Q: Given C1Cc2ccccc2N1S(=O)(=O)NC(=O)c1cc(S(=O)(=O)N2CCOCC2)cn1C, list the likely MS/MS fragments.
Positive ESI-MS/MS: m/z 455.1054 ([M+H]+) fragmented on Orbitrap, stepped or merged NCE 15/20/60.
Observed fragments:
80.0492 7 C5H6N+
86.0597 12 C4H8NO+
91.0540 9 C7H7+
96.0441 13
108.0442 14 C6H6NO+
117.0571 15 C8H7N+
118.0648 62 C8H8N+
119.0726 100 C8H9N+
120.0803 9 C8H10N+
124.0391 10
134.0598 10
144.0110 15 C5H6NO2S+
172.0062 23 C6H6NO3S+
182.0269 46 C8H8NO2S+
223.0870 10
225.1023 38
231.0797 46 C9H15N2O3S+
240.1132 14
257.0587 9 C10H13N2O4S+
455.1048 8 C18H23N4O6S2+
